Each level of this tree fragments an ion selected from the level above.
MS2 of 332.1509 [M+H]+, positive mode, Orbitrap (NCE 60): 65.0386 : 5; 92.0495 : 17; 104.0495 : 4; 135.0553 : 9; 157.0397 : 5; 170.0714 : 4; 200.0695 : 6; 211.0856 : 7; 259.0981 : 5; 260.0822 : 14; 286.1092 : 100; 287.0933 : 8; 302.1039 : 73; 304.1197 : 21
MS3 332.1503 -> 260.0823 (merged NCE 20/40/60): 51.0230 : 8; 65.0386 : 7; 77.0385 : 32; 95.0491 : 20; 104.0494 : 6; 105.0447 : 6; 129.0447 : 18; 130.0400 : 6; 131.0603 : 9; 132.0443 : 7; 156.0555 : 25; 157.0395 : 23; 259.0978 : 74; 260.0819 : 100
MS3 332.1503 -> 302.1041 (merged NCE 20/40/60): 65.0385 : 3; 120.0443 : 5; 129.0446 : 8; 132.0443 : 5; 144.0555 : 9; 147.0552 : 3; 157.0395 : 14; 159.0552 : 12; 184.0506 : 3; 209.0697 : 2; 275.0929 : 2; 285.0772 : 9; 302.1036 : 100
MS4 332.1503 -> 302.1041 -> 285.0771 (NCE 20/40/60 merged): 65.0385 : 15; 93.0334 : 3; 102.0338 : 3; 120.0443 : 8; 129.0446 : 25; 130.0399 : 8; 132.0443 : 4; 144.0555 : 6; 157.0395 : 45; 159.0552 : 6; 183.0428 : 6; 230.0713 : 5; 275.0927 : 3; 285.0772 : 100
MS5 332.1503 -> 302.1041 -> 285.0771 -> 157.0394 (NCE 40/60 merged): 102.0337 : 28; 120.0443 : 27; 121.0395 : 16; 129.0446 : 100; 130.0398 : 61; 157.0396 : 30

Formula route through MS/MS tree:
C19H18N5O+ -(C2H6)-> C17H12N5O+ -(H3N)-> C17H9N4O+
Formula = C19H17N5O
Smiles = CCOc1ccccc1Nc1ncnc2c1cnn2-c1ccccc1
